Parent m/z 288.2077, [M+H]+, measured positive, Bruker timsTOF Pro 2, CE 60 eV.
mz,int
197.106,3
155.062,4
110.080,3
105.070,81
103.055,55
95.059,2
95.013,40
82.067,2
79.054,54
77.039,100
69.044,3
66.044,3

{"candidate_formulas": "C17H25N3O (+2.3 ppm), C15H30NO2P (-3.5 ppm), C7H23F2N9O (+3.7 ppm), C14H29N3OS (-9.4 ppm); 8 CHNOPSFCl formulas within 10 ppm", "formula": "C17H25N3O", "precursor_ion": "C17H26N3O+", "fragments": "105.070 C8H9+, 103.055 C8H7+, 77.039 C6H5+", "diagnostic_ions": "77.039 = phenyl", "rdbe": "7", "smiles": "COCc1cccc(CNCc2c[nH]nc2C(C)(C)C)c1"}
